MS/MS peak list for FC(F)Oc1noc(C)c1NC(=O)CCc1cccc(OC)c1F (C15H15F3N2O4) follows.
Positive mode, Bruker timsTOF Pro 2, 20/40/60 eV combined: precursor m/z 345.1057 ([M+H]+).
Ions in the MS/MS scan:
Abundant (above 30% of base peak) at m/z 139.056 / 153.072.
Less abundant (5-30%) at m/z 77.039 / 103.055 / 109.045 / 125.036 / 138.048 / 165.059 / 181.067 / 190.067 / 191.054 / 325.100.
Low abundance (below 5%) at m/z 96.037 / 115.052 / 121.045 / 345.106.
CCS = 169.6
